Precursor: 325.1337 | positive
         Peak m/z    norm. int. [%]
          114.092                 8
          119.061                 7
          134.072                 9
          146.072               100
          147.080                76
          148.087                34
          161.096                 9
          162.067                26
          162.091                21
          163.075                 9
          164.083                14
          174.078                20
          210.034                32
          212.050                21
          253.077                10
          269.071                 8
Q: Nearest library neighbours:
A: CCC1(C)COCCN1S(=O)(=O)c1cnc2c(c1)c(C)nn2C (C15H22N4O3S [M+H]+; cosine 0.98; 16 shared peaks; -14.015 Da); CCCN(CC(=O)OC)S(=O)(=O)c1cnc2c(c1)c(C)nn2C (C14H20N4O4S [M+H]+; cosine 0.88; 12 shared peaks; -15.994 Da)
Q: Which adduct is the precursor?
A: [M+H]+
Q: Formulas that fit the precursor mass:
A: C15H26Cl2O3 (+1.6 ppm), C14H20N4O3S (+2.5 ppm), C10H19F2N6O2P (-3.4 ppm); 49 CHNOPSFCl formulas within 10 ppm
Q: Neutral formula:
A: C14H20N4O3S
Q: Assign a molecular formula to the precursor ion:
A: C14H21N4O3S+
Q: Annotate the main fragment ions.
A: 269.071 C10H13N4O3S+, 253.077 C10H13N4O2S+, 212.050 C8H10N3O2S+, 210.034 C8H8N3O2S+, 148.087 C8H10N3+, 146.072 C8H8N3+, 134.072 C7H8N3+, 114.092 C6H12NO+
Q: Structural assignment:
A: O=S(=O)(c1cnc2c(c1)c(C)nn2C)N1CCOCC1(C)C
Q: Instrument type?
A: Bruker timsTOF Pro 2
Q: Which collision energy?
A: 40 eV
Q: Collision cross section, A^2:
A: 176.9
